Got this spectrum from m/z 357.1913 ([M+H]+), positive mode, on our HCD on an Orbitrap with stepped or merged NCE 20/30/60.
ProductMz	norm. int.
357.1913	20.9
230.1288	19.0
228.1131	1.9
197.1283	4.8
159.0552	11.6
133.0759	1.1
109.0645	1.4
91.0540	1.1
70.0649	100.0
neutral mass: 356.1848
formula: C19H24N4O3
precursor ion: C19H25N4O3+
fragments: 230.1288 C13H16N3O+; 197.1283 C10H17N2O2+; 159.0552 C9H7N2O+; 70.0649 C4H8N+
diagnostic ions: 70.0649 = pyrrolinium (proline/pyrrolidine immonium)
smiles: n1oc(C2CCCN2C(=O)NCC2CCCO2)nc1-c1cccc(C)c1
name: 2-[3-(3-METHYLPHENYL)-1,2,4-OXADIAZOL-5-YL]-N-[(OXOLAN-2-YL)METHYL]PYRROLIDINE-1-CARBOXAMIDE
